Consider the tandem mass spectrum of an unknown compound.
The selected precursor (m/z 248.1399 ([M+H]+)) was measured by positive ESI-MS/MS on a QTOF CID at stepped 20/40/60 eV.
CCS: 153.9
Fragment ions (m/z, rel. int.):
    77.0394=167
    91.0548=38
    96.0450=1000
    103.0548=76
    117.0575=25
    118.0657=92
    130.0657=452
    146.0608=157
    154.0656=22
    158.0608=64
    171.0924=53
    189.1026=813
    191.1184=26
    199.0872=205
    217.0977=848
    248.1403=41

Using [M+H]+, the arithmetic 248.1399 - 1.0073 gives 247.1326 Da for M.
6 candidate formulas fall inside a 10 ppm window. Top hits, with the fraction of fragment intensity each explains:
C13H17N3O2 +2.2 ppm, 94%
C8H18ClN7 +5.7 ppm, 47%
C8H17F4N3O +7.5 ppm, 41%
m/z 130.0657 cannot arise from C8H18ClN7, but from C13H17N3O2 it is readily C9H8N+.
C13H17N3O2 (+2.2 ppm, RDBE 7) gives the best fit to the product ions.
Annotated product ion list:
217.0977 C12H13N2O2+, loss of methylamine (CH5N)
199.0872 C12H11N2O+, loss of CH7NO
189.1026 C11H13N2O+, loss of C2H5NO
146.0608 C9H8NO+, loss of C4H10N2O
130.0657 C9H8N+, loss of C4H10N2O2
118.0657 C8H8N+, loss of C5H10N2O2
103.0548 C8H7+, loss of C5H11N3O2
96.0450 C5H6NO+, loss of C8H12N2O
77.0394 C6H5+, loss of C7H13N3O2; phenyl
So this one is N-methyl-2-[(1-methyl-2-oxopyrrolidin-3-yl)amino]benzamide, C13H17N3O2, with SMILES CNC(=O)c1ccccc1NC1CCN(C)C1=O.
